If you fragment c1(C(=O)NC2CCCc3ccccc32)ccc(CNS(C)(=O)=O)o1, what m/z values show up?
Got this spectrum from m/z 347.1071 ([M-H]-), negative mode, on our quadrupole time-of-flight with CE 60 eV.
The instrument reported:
93.998 100 CH4NO2S-
78.974 41 HNO2S-
78.986 24 CH3O2S-
63.963 22 O2S-
110.026 7 C5H4NO2-
65.028 5 C4H3N-
64.020 5 C4H2N-
109.017 3 C5H3NO2-
91.058 3
